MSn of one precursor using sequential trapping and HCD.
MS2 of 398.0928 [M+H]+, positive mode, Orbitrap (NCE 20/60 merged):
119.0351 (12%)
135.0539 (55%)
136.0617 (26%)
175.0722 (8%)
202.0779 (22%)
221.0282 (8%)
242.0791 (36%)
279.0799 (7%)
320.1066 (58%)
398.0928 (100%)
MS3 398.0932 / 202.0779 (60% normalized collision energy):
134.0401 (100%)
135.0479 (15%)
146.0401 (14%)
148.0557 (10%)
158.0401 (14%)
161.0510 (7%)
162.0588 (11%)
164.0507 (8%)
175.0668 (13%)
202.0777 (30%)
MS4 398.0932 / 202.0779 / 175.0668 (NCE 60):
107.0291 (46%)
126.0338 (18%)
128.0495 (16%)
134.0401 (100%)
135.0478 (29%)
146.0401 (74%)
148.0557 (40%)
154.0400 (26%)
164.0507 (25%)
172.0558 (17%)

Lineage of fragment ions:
C18H14ClFN7O+, minus C7H5ClN4O gives C11H9FN3+, minus CHN gives C10H8FN2+
FORMULA: C18H13ClFN7O
SMILES: Cc1nn(-c2ncnc3nc[nH]c23)c2c1C(c1ccc(F)cc1Cl)CC(=O)N2
NAME: TM-N1324
